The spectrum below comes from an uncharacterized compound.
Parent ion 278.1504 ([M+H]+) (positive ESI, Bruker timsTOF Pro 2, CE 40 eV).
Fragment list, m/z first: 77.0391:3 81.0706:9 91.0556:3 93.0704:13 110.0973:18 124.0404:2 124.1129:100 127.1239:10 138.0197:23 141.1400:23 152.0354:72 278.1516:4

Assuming [M+H]+, what neutral mass results? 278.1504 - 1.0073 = 277.1431 Da.
My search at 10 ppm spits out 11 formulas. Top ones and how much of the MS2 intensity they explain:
C14H19N3O3 +1.7 ppm, 100%
C12H21F2N3S +2.5 ppm, 99%
C9H20ClN7O +4.8 ppm, 98%
C8H20N7O2P +5.5 ppm, 92%
C12H16FN7 -7.2 ppm, 65%
Tie-break: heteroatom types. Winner C14H19N3O3 (+1.7 ppm, RDBE 7); runner-up C12H21F2N3S needs more element kinds.
So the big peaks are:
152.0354 C7H6NO3+, loss of C7H14N2
138.0197 C6H4NO3+, loss of C8H16N2
127.1239 C7H15N2+, loss of C7H5NO3
110.0973 C7H12N+, loss of C7H8N2O3
93.0704 C7H9+, loss of C7H11N3O3
81.0706 C6H9+, loss of C8H11N3O3
Putative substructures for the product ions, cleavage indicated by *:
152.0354 *C(=O)c1c[nH]c(=O)cc1OC
138.0197 *Oc1cc(=O)[nH]cc1C(*)=O
127.1239 *NC12CCCC1CNC2
110.0973 *C12CCCC1CNC2
The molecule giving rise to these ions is COc1cc(=O)[nH]cc1C(=O)NC12CCCC1CNC2 (C14H19N3O3).
